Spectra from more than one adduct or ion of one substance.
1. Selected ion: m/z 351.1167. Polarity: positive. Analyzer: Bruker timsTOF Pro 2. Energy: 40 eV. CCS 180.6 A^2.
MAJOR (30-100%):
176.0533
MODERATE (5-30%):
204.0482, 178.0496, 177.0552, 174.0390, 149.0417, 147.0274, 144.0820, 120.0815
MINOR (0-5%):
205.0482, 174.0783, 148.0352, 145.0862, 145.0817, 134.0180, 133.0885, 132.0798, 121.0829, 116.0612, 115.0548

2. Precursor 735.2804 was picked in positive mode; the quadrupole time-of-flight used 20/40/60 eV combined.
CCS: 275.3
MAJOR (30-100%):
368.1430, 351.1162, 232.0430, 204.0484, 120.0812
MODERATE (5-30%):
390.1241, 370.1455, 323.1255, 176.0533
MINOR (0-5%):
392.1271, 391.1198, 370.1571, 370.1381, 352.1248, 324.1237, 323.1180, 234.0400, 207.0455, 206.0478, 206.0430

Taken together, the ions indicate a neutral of 367.1360 from 351.1167 as [M+H-NH3]+, 367.1366 from 735.2804 as [2M+H]+.
formula: C20H21N3O2S
fragments: from the [2M+H]+ precursor, 368.1430 C20H22N3O2S+, 351.1162 C20H19N2O2S+, 232.0430 C12H10NO2S+, 204.0484 C11H10NOS+, 120.0812 C8H10N+
smiles: Cc1sc(=O)n(CC(=O)N(C)c2ccc(CN)cc2)c1-c1ccccc1
